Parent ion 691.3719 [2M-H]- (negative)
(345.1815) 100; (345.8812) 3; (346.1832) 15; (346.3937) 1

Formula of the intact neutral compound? C19H26N2O4. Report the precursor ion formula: C38H51N4O8-. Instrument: Bruker timsTOF Pro 2. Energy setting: 20 eV. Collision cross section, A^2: 260.8.
